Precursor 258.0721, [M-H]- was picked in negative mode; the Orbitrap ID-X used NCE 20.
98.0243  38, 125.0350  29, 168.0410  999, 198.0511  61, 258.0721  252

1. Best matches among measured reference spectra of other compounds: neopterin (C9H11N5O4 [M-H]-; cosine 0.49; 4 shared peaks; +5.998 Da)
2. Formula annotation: C9H13N3O6
3. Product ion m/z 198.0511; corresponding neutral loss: C2H4O2
4. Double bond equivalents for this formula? 5
5. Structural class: Nucleoside and nucleotide analogues / 3-ribofuranosylpyrazoles
6. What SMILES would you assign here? NC(=O)c1n[nH]c(C2OC(CO)C(O)C2O)c1O
7. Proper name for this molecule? Pyrazofurin
8. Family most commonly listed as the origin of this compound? Streptomycetaceae
